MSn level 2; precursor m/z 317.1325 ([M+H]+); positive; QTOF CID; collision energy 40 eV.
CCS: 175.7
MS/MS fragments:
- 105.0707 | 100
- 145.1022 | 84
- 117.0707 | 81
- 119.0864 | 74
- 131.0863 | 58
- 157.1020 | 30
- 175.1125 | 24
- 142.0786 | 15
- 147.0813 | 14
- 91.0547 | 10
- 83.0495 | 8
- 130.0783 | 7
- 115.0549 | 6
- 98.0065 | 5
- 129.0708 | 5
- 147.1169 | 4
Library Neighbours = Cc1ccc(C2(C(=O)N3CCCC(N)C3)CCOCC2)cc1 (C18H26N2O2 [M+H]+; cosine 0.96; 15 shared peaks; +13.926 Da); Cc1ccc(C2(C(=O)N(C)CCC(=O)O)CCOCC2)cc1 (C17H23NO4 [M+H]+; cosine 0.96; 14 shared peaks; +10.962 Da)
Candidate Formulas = C11H26Cl2N4S (-0.9 ppm), C8H22FN6O2PS (+1.8 ppm), C17H20N2O2S (+2.1 ppm), C14H18F6O (-3.0 ppm), C10H20F3N4O2P (-7.5 ppm); 52 CHNOPSFCl formulas within 10 ppm
Formula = C17H20N2O2S
Fragments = 145.1022 C11H13+, 117.0707 C9H9+, 105.0707 C8H9+
Groups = amide, benzene ring, thiazole
Smiles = C1CC(C(=O)NCc2nccs2)(c2ccc(C)cc2)CCO1
